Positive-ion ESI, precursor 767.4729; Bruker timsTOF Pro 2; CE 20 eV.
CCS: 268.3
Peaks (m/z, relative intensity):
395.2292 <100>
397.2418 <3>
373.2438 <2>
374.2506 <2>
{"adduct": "[2M+Na]+", "formula": "C22H32N2O3"}
